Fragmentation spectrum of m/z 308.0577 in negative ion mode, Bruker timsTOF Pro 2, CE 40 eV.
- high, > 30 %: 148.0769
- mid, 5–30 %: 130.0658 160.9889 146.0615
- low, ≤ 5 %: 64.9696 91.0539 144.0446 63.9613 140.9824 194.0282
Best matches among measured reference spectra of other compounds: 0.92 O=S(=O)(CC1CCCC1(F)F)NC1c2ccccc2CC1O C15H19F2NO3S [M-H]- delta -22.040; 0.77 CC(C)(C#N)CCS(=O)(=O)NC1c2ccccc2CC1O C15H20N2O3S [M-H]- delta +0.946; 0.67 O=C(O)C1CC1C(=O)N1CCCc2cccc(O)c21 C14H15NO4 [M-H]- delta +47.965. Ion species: [M-H]-. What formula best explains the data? C12H14F3NO3S. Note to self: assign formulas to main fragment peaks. 160.9889 C3H4F3O2S-, 148.0769 C9H10NO-, 146.0615 C9H8NO-, 130.0658 C9H8N-, 64.9696 HO2S-. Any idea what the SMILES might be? O=S(=O)(CCC(F)(F)F)NC1c2ccccc2CC1O.
